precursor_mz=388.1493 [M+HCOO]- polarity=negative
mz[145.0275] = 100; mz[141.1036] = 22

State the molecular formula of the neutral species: C16H20F3N3O2. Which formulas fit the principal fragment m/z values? 145.0275 C7H4F3-, 141.1036 C7H13N2O-. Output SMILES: C(Cc1cc(F)c(F)c(F)c1)NC(=O)N1CCCN(C(C)=O)CC1. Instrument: Bruker timsTOF Pro 2. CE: 40 eV. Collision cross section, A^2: 185.7.
